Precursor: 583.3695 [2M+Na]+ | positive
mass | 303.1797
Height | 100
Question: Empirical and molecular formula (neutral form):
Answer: C14H24N4O2
Question: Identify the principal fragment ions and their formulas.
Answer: 303.1797 C14H24N4NaO2+
Question: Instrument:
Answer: Bruker timsTOF Pro 2
Question: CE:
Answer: 20/40/60 eV combined
Question: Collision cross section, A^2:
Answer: 235.7
